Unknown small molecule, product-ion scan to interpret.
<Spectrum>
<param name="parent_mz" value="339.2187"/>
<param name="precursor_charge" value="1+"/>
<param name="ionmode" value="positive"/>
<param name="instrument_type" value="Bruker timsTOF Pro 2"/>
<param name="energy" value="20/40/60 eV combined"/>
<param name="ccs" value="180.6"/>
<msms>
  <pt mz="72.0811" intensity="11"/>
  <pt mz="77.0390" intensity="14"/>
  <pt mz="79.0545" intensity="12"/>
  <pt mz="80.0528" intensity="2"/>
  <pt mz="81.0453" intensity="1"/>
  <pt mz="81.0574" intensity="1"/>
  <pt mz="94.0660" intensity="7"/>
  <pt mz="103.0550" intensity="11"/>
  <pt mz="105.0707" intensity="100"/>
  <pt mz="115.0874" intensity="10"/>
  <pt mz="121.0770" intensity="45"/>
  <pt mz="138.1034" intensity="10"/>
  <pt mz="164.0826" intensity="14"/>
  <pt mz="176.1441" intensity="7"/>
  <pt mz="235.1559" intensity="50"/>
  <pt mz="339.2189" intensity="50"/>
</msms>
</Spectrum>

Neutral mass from [M+H]+: 339.2187 - 1.0073 = 338.2114 Da.
How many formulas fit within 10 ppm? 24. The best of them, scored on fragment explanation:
C17H27FN4O2 -1.1 ppm, 99%
C20H26N4O +2.3 ppm, 99%
C13H23FN10 +6.8 ppm, 96%
C17H30N4OS -7.7 ppm, 100%
Tie-break: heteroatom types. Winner C20H26N4O (+2.3 ppm, RDBE 10); runner-up C17H30N4OS needs more element kinds.
Given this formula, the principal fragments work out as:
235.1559 C12H19N4O+, loss of C8H8
164.0826 C8H10N3O+, loss of C12H17N
121.0770 C7H9N2+, loss of C13H18N2O
105.0707 C8H9+, loss of C12H18N4O
103.0550 C8H7+, loss of C12H20N4O
79.0545 C6H7+, loss of C14H20N4O
77.0390 C6H5+, loss of C14H22N4O; phenyl
Putative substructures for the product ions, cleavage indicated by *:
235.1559 *N(CC1CC1)C(=O)NC1CCc2[nH]ncc2C1
164.0826 *C(=O)NC1CCc2[nH]ncc2C1
121.0770 *C1CCc2[nH]ncc2C1
105.0707 *C(C)c1ccccc1
What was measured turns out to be CC(c1ccccc1)N(CC1CC1)C(=O)NC1CCc2[nH]ncc2C1, i.e. C20H26N4O.
